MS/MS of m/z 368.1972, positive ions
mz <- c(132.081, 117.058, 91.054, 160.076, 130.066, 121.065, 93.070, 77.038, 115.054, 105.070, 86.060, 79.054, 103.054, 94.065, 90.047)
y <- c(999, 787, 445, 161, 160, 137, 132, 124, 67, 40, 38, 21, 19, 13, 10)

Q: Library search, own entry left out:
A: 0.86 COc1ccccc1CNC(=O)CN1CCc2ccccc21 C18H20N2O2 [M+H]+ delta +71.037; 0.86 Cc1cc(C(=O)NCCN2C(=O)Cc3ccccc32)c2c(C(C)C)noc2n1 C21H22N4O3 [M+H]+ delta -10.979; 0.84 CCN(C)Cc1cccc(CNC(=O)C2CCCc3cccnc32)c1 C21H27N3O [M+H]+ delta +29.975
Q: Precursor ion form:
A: [M+H]+
Q: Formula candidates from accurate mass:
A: C21H25N3O3 (+0.9 ppm), C18H29ClF3NO (+2.6 ppm), C17H29N5S2 (+9.5 ppm); 47 CHNOPSFCl formulas within 10 ppm
Q: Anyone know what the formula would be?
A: C21H25N3O3
Q: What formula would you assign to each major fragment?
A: 160.076 C10H10NO+; 132.081 C9H10N+; 130.066 C9H8N+; 117.058 C8H7N+; 91.054 C7H7+
Q: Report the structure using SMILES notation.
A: CN(C)C(=O)COc1cccc(CNC(=O)C2CCCc3cccnc32)c1
Q: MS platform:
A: Bruker timsTOF Pro 2
Q: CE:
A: 60 eV
Q: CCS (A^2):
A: 183.3
